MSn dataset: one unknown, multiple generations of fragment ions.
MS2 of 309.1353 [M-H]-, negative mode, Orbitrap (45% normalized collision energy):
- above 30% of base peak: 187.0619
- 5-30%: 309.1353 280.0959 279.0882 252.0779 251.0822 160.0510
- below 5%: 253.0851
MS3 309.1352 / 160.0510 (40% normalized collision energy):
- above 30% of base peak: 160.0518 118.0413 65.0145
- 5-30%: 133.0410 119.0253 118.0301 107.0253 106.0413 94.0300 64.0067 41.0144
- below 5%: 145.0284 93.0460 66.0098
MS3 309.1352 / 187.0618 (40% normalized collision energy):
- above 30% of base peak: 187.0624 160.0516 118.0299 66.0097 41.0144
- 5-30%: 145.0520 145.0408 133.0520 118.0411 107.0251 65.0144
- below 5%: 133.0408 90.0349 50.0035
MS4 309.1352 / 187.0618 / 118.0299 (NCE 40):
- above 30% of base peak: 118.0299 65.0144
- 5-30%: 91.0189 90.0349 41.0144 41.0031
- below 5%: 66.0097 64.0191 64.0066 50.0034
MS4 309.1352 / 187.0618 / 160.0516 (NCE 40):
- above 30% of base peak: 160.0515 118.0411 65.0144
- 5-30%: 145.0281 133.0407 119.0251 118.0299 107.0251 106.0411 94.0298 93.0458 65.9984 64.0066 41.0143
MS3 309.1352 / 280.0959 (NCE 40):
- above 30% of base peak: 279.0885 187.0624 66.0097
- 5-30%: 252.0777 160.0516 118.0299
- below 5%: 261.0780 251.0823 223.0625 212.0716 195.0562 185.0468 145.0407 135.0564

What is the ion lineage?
C17H17N4O2-, minus C9H11NO gives C8H6N3O-
C17H17N4O2-, minus C8H10O gives C9H7N4O-, minus CHN gives C8H6N3O-
C17H17N4O2-, minus C2H5 gives C15H12N4O2-
Formula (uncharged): C17H18N4O2. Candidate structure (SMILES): CCOc1ccc(C2C3=C(CCCC3=O)Nc3ncnn32)cc1.
